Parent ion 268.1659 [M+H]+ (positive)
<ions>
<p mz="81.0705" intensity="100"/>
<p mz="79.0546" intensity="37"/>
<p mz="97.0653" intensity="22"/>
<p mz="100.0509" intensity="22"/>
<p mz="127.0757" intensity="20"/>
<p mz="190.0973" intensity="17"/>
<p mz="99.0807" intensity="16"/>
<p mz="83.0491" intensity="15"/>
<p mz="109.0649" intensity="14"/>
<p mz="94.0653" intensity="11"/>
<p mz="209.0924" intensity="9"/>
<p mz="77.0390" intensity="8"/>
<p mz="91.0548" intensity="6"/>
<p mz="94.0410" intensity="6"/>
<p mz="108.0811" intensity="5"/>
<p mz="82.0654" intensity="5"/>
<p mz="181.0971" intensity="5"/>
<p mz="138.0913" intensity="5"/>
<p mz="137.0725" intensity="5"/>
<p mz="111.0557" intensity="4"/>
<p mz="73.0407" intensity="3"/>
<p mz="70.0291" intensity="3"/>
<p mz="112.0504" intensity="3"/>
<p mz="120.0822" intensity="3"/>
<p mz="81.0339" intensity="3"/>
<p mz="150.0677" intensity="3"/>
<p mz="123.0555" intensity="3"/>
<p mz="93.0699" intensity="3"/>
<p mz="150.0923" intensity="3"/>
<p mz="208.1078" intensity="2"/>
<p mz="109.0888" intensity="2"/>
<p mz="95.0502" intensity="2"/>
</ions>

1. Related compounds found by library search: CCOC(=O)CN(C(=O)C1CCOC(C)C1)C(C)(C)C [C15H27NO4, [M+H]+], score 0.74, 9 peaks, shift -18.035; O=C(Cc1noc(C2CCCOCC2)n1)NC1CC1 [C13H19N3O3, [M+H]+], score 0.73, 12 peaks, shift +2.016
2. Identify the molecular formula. C13H21N3O3
3. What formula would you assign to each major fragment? 190.0973 C10H12N3O+; 100.0509 C3H6N3O+; 97.0653 C6H9O+; 81.0705 C6H9+; 79.0546 C6H7+
4. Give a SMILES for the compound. CC(C)NC(=O)Cc1noc(C2CCCOCC2)n1
5. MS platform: Bruker timsTOF Pro 2
6. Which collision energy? 40 eV
7. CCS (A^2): 163.9
